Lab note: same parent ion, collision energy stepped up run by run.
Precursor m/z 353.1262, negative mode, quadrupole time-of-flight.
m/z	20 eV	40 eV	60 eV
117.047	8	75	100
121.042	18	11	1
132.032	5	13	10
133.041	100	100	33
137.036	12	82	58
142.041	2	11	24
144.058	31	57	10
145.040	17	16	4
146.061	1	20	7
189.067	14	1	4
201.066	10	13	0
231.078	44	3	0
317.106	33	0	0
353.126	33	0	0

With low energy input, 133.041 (C7H5N2O-) is the prominent product ion; with high energy input, 117.047 (C7H5N2-) is.
{"adduct": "[M-H]-", "fragments": "189.067 C10H9N2O2-, 146.061 C9H8NO-, 145.040 C8H5N2O-, 144.058 C8H6N3-, 137.036 C6H5N2O2-, 133.041 C7H5N2O-, 121.042 C6H5N2O-, 117.047 C7H5N2-", "formula": "C18H18N4O4", "smiles": "O=C1CCc2cc(C(=O)NCCNc3ccccc3[N+](=O)[O-])ccc2N1"}
